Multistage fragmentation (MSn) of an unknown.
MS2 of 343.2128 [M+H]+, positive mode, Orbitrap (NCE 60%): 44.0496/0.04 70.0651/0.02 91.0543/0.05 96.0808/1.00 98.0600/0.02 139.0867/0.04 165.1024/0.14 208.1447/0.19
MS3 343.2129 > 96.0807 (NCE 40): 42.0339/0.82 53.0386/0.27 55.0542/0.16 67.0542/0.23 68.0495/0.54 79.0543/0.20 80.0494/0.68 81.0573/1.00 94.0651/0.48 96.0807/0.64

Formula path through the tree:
C19H27N4O2+ -(C13H17N3O2)-> C6H10N+
- Best-fit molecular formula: C19H26N4O2
- SMILES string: CC(C)c1nnc(C2CCN(CC(=O)NCc3ccccc3)CC2)o1
